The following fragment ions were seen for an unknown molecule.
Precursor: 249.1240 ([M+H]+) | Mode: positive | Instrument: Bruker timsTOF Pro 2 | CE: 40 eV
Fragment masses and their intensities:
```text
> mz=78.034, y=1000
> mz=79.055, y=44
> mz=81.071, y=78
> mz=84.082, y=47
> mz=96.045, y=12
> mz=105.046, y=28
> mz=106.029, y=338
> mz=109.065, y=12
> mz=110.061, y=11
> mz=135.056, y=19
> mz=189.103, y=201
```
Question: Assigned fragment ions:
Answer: 189.103 C11H13N2O+, 106.029 C6H4NO+, 84.082 C5H10N+, 81.071 C6H9+, 79.055 C6H7+, 78.034 C5H4N+
Question: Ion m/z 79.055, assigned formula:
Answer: C6H7+
Question: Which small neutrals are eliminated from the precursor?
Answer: C2H4O2 (acetic acid) to 189.103
Question: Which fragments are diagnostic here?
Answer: 84.082 = tetrahydropyridinium (piperidine type)
Question: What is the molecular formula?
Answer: C13H16N2O3
Question: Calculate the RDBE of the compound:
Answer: 7
Question: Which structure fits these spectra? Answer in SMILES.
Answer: O=C(O)CC1CCCCN1C(=O)c1ccccn1
